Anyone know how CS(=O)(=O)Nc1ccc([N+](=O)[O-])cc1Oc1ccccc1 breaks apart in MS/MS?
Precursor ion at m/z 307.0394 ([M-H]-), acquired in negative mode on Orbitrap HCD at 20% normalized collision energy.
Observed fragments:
>30%: m/z 229.0607, 307.0385
5-30%: m/z 78.9854, 228.0533
